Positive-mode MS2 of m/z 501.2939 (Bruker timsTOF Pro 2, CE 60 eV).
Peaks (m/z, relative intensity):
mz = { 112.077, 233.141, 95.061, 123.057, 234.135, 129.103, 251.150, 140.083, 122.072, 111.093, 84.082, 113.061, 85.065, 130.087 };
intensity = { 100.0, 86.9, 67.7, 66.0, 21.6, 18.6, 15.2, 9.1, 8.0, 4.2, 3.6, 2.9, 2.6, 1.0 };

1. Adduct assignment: [2M+H]+
2. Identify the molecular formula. C12H18N4O2
3. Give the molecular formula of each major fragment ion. 233.141 C12H17N4O+, 112.077 C6H10NO+, 95.061 C5H7N2+
4. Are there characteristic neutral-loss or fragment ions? 84.082 = tetrahydropyridinium (piperidine type)
5. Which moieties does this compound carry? amide; lactam; pyrazole
6. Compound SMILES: Cc1cc(CC(=O)NC2CCC(=O)NC2C)n[nH]1
